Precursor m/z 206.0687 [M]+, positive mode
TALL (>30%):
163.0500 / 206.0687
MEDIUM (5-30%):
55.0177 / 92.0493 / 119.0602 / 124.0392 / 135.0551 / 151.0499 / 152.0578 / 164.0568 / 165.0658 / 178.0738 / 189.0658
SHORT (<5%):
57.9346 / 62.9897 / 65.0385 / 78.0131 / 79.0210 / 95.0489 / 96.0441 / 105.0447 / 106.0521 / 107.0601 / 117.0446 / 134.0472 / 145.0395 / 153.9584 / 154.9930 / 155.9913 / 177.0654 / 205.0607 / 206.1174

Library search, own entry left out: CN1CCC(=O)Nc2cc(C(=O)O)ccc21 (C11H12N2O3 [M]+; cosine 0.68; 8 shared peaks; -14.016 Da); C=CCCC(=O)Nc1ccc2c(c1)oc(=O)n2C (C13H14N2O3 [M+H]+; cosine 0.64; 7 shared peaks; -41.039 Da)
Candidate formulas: C10H10N2O3 (+0.5 ppm), C8H12F2N2S (+1.6 ppm), C5H11ClN6O (+4.7 ppm)
Proposed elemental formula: C10H10N2O3
Key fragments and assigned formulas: 189.0658 C10H9N2O2+, 165.0658 C8H9N2O2+, 163.0500 C8H7N2O2+, 152.0578 C7H8N2O2+, 135.0551 C7H7N2O+, 119.0602 C7H7N2+, 92.0493 C6H6N+, 55.0177 C3H3O+
Suggested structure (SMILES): O=C1CCNc2ccc(C(=O)O)cc2N1
Instrument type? Orbitrap ID-X
CE: stepped or merged NCE 20/30/60
